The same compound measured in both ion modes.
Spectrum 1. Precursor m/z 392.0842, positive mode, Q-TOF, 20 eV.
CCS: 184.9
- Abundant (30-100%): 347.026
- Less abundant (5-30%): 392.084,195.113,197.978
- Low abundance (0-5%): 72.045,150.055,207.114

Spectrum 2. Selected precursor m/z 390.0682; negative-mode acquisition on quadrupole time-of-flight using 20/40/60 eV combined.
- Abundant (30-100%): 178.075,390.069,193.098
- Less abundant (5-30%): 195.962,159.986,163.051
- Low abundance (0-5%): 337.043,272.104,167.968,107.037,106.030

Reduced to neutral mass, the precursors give 391.0769 from 392.0842 as [M+H]+; 391.0755 from 390.0682 as [M-H]-.
Formula	C18H18ClN3O3S
Fragments	from the [M-H]- precursor, 195.962 C8H3ClNOS-; 193.098 C10H13N2O2-; 159.986 C8H2NOS-
Smiles	c1(NCc2cnoc2-c2ccc(Cl)s2)cc(C(=O)N(C)C)ccc1OC
